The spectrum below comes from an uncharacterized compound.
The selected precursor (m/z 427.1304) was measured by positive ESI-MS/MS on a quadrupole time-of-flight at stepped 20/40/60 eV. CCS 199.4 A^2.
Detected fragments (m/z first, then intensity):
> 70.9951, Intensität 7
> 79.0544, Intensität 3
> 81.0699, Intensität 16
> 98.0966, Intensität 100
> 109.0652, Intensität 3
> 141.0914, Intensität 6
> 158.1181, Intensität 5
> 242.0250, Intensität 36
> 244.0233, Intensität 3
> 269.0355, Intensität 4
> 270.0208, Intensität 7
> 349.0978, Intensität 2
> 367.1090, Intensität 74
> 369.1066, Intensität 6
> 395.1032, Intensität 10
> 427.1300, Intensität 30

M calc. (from [M+H]+): 427.1304 - 1.0073 = 426.1231 Da
Of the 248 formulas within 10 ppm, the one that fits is C20H21F3N2O3S (+1.5 ppm, RDBE 10).
Here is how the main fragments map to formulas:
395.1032 C19H18F3N2O2S+, loss of methanol (CH4O)
367.1090 C18H18F3N2OS+, loss of C2H4O2
270.0208 C14H8NO3S+, loss of C6H14F3N
98.0966 C6H12N+, loss of C14H10F3NO3S
81.0699 C6H9+, loss of C14H13F3N2O3S
Pieces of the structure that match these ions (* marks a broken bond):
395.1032 *C(=O)C1(NC(=O)Cc2csc(-c3ccc(C(F)(F)F)cc3)n2)CCCCC1
367.1090 *C1(NC(=O)Cc2csc(-c3ccc(C(F)(F)F)cc3)n2)CCCCC1
98.0966 *NC1(*)CCCCC1
81.0699 *C1(*)CCCCC1
Identified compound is methyl 1-(2-{2-[4-(trifluoromethyl)phenyl]-1,3-thiazol-4-yl}acetamido)cyclohexane-1-carboxylate; C20H21F3N2O3S; COC(=O)C1(NC(=O)Cc2csc(-c3ccc(C(F)(F)F)cc3)n2)CCCCC1
